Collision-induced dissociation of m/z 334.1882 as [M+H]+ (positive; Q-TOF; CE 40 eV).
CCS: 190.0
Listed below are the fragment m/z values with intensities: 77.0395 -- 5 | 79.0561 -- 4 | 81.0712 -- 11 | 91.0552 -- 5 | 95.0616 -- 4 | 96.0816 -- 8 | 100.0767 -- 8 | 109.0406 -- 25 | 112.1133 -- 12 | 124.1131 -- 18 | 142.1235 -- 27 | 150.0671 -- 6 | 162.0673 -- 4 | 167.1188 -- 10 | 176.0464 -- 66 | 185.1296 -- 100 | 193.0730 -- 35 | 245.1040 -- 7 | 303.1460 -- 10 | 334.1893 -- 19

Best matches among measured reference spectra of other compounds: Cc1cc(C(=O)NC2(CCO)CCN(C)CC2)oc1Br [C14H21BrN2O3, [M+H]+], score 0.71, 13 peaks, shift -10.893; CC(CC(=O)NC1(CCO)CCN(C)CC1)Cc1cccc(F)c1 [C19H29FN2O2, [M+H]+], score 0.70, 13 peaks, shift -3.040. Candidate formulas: C8H25ClFN9O2 (+1.6 ppm), C16H23N5O3 (+2.5 ppm), C10H25F2N5O5 (-4.4 ppm), C16H26ClF2N3 (+7.8 ppm); 23 CHNOPSFCl formulas within 10 ppm. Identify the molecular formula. C16H23N5O3. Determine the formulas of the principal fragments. 193.0730 C8H9N4O2+, 185.1296 C9H17N2O2+, 176.0464 C8H6N3O2+. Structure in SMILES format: CN1CCC(CCO)(NC(=O)c2cc(-c3ccn(C)n3)on2)CC1.
